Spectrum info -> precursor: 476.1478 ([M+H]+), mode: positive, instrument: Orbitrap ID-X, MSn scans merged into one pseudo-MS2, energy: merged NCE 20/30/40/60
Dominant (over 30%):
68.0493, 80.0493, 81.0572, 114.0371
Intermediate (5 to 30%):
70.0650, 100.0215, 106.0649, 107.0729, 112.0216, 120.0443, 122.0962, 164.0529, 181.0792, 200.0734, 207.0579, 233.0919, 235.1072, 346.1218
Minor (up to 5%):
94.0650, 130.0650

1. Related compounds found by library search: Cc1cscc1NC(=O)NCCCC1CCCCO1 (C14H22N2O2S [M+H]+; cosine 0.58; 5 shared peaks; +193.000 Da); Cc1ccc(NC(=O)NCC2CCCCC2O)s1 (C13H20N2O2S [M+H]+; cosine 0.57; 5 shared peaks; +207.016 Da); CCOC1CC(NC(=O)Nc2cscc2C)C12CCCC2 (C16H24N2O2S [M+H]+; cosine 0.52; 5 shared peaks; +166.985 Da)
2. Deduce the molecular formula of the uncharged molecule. C22H25N3O7S
3. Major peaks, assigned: 233.0919 C12H13N2O3+; 181.0792 C9H13N2S+; 122.0962 C8H12N+; 114.0371 C5H8NS+; 112.0216 C5H6NS+; 81.0572 C5H7N+; 80.0493 C5H6N+; 68.0493 C4H6N+
4. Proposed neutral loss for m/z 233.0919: C10H13NO4S
5. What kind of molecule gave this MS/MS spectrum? Beta lactams
6. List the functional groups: carboxylic acid; amide; lactam; alcohol; secondary amine; thioether; benzene ring
7. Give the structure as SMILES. CC(O)C1C(=O)N2C(C(=O)O)=C(SC3CNC(C(=O)Nc4cccc(C(=O)O)c4)C3)C(C)C12
8. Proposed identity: Ertapenem
